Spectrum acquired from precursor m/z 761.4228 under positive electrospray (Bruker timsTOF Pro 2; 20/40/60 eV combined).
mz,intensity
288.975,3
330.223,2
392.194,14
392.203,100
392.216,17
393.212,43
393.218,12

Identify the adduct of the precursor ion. [2M+Na]+. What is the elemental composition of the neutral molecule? C20H27N5O2. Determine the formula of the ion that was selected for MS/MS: C40H54N10NaO4+.
